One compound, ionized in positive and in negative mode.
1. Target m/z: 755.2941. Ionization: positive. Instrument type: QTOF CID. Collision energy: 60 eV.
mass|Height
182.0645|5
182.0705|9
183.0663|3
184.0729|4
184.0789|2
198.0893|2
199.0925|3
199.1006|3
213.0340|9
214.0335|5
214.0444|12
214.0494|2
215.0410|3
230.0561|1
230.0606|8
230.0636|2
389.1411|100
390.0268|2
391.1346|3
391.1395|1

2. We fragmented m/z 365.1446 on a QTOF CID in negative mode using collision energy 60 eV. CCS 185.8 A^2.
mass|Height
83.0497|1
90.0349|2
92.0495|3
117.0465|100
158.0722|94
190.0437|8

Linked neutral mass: 366.1524 from 755.2941 as [2M+Na]+; 366.1519 from 365.1446 as [M-H]-
Formula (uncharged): C20H22N4OS. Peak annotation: from the [M-H]- precursor, 190.0437 C9H8N3S-, 158.0722 C9H8N3-. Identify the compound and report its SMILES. Cc1nnc(SC(C(=O)Nc2ccccc2)C(C)C)n1-c1ccccc1.
